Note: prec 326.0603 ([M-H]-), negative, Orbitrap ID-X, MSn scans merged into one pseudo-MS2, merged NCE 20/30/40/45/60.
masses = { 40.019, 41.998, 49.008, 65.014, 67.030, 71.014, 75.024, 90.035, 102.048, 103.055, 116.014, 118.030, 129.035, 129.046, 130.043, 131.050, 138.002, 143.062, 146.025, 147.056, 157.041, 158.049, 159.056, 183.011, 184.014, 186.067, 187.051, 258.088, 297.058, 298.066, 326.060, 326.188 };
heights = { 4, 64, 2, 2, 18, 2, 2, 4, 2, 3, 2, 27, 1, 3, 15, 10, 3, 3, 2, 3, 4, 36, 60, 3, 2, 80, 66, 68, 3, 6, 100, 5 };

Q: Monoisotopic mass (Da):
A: 327.0678
Q: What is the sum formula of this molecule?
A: C16H13N3O3S
Q: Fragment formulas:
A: 187.051 C10H7N2O2-, 186.067 C10H8N3O-, 159.056 C9H7N2O-, 158.049 C9H6N2O-, 41.998 CNO-
Q: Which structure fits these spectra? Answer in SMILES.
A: s1ccc(CNC(=O)c2cc(-c3ccc4c(c3)OCO4)n[nH]2)c1
